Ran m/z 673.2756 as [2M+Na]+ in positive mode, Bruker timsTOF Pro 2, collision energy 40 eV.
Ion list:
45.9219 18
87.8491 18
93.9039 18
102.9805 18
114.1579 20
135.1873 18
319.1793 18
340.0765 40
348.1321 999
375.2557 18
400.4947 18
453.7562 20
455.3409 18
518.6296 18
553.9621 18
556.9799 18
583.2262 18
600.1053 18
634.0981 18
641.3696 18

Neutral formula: C18H19N3O3. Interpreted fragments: 348.1321 C18H19N3NaO3+. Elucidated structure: c12ccccc1c(=O)[nH]c(CC(=O)N1CC(N3CCCC3=O)C1)c2.
